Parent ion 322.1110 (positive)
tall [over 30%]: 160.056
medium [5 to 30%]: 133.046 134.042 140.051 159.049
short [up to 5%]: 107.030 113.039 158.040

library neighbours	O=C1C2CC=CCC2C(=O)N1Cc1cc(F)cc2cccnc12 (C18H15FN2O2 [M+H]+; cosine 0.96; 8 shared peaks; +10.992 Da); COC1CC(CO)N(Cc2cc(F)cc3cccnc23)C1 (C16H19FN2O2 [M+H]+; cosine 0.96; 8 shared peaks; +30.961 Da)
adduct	[M+H]+
formula	C17H12FN5O
groups	benzene ring; pyridine; aryl fluoride
smiles	Fc1cc(CNc2nnc(-c3ccncc3)o2)c2ncccc2c1
instrument	Bruker timsTOF Pro 2
collision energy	60 eV
ccs	174.5
